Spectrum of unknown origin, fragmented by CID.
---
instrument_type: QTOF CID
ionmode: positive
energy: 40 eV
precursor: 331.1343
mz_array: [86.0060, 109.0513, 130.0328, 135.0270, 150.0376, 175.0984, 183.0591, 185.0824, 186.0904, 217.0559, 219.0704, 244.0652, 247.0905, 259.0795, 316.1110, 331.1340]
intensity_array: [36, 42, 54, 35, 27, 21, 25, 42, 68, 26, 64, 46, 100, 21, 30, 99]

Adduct [M+H]+ -> M = 331.1343 - 1.0073 = 330.1270 Da
Exam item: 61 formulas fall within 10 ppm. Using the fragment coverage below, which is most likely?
C12H19FN6O2S -1.2 ppm, 86%
C15H18N6OS +2.3 ppm, 100%
C13H23N4O2PS -2.8 ppm, 86%
C12H16F2N6O3 +5.5 ppm, 89%
The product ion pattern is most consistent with C15H18N6OS (mass error +2.3 ppm, RDBE 10).
Annotated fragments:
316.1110 C14H16N6OS+, loss of a methyl radical (CH3)
247.0905 C13H15N2OS+, loss of C2H4N4
244.0652 C11H10N5S+, loss of morpholine (C4H9NO)
86.0060 C3H4NS+, loss of C12H15N5O
Assign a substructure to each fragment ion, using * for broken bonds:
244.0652 *c1nc(-c2cc(C)n(-c3ncn[nH]3)c2C)cs1
86.0060 *c1csc(*)n1
On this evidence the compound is 4-{4-[2,5-dimethyl-1-(1H-1,2,4-triazol-5-yl)-1H-pyrrol-3-yl]-1,3-thiazol-2-yl}morpholine (C15H18N6OS), SMILES Cc1cc(-c2csc(N3CCOCC3)n2)c(C)n1-c1ncn[nH]1.
